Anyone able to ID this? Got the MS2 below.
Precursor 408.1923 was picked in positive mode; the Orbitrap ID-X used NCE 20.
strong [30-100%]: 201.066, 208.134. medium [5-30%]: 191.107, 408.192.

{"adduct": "[M+H]+", "formula": "C23H25N3O4", "smiles": "COc1ccc(C2CCCN2C(=O)CCc2nc(=O)c3ccccc3[nH]2)cc1OC"}
